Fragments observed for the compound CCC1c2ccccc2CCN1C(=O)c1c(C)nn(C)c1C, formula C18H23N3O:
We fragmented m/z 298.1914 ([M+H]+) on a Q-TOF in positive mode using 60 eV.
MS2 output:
s (above 30% of base peak): 137.0714 [C7H9N2O+]
m (5-30%): 91.0548 [C7H7+]; 105.0705 [C8H9+]; 115.0546 [C9H7+]; 117.0702 [C9H9+]; 128.0623 [C10H8+]; 129.0699 [C10H9+]; 130.0769 [C10H10+]
Ion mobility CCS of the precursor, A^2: 170.4
